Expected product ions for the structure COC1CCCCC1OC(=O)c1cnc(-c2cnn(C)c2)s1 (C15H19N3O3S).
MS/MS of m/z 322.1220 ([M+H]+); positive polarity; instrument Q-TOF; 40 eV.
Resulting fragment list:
Intense (>30%) at m/z 210.0338 [C8H8N3O2S+].
Moderate (5-30%) at m/z 125.0174	141.9964 [C5H4NO2S+]	166.0437 [C7H8N3S+]	169.0071	183.0228.
Faint (<5%) at m/z 153.9962 [C6H4NO2S+]	195.0102 [C9H7O3S+].
CCS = 181.6
